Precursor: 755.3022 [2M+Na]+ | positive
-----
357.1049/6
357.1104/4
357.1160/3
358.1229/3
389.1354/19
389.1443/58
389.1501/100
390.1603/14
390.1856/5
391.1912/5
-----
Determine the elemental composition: C21H22N2O4
Double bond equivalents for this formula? 12
Instrument: Bruker timsTOF Pro 2
CE: 60 eV
